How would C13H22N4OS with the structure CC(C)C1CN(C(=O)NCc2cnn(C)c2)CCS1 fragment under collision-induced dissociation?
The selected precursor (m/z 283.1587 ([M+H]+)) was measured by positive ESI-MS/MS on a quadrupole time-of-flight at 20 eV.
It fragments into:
- 146.101:100
- 83.060:81
- 172.081:29
- 69.071:9
- 138.070:8
- 138.067:6
- 129.075:5
